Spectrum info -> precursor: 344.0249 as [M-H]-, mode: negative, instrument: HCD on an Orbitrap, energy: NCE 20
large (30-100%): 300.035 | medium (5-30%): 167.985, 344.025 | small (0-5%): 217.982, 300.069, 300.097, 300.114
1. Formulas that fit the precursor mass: C9H9ClFN9OS (-0.5 ppm), C13H10ClF2N3O4 (-1.8 ppm), C14H11ClF3N3S (+2.2 ppm), C7H13F5N3O3PS (-4.0 ppm), C12H7F4N5OS (+4.2 ppm); 55 CHNOPSFCl formulas within 5 ppm
2. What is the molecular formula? C13H10ClF2N3O4
3. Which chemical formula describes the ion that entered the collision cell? C13H9ClF2N3O4-
4. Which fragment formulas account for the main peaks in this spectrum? 300.035 C12H9ClF2N3O2-, 167.985 C7H3ClNO2-
5. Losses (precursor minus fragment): CO2 (carbon dioxide) to 300.035
6. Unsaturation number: 9
7. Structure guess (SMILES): Cn1ncc(C(=O)O)c1C(=O)Nc1ccc(OC(F)F)c(Cl)c1
